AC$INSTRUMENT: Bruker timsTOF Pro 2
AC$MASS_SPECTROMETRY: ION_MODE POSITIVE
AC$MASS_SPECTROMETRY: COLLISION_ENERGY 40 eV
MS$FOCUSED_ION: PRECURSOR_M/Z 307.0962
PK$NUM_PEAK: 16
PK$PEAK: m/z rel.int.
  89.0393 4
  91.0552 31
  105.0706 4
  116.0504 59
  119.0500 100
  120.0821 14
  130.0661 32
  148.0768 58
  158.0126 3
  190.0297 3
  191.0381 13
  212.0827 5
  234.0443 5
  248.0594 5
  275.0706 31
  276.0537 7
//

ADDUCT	[M+H]+
NEUTRAL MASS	306.0884
FORMULA	C14H15ClN4O2
FRAGMENTS	276.0537 C13H11ClN3O2+; 275.0706 C13H12ClN4O+; 148.0768 C9H10NO+; 130.0661 C9H8N+; 120.0821 C8H10N+; 119.0500 C8H7O+; 116.0504 C8H6N+; 91.0552 C7H7+
NEUTRAL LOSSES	CH5N (methylamine) to 276.0537, CH4O (methanol) to 275.0706
DIAGNOSTIC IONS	91.0552 = benzyl/tropylium
SMILES	CNC(=O)c1cccc(CNc2nc(OC)ncc2Cl)c1
